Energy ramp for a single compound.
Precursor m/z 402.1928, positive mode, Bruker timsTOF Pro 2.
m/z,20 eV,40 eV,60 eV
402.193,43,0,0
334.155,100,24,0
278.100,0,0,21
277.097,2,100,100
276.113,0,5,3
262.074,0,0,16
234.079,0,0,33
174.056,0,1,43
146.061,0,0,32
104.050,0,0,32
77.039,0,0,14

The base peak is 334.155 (C20H20N3O2+) when the collision energy is low and 277.097 (C17H13N2O2+) when it is high.
ADDUCT: [M+H]+
FRAGMENTS: 334.155 C20H20N3O2+; 277.097 C17H13N2O2+; 77.039 C6H5+
FORMULA: C23H23N5O2
SMILES: COc1ccc(-c2nn(-c3ccccc3)cc2C(=O)NCCCn2ccnc2)cc1
